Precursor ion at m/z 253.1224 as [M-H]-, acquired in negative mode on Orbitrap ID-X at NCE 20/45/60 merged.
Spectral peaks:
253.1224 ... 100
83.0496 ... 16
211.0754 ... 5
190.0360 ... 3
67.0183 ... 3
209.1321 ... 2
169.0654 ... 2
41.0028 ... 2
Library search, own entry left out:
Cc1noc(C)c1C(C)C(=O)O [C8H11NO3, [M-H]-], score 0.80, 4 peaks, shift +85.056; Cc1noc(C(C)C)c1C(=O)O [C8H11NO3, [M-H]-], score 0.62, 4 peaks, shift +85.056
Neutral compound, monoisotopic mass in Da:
254.1307
Anyone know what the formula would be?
C17H18O2
Key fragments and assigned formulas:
211.0754 C14H11O2-, 83.0496 C5H7O-
Class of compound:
Phenylpropanoids and polyketides > Stilbenes
Where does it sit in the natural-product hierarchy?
Shikimates and Phenylpropanoids / Stilbenoids / Monomeric stilbenes
Which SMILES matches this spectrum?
CC(C)c1c(O)cc(C=Cc2ccccc2)cc1O
Assigned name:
Benvitimod
Isolated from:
Photorhabdus luminescens
